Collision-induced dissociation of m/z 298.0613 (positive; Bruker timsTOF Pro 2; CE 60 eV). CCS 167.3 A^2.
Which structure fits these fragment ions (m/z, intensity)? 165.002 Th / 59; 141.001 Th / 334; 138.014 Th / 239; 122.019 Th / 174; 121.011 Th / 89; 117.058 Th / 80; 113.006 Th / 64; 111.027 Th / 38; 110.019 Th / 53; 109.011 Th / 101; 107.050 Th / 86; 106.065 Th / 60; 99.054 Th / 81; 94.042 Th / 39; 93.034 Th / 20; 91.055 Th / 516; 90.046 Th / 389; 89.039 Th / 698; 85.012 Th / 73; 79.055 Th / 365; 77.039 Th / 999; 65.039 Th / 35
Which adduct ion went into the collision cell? [M+H]+. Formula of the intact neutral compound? C10H11N5O4S. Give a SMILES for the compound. Cn1nnc(NS(=O)(=O)c2ccc(CC(=O)O)cc2)n1.
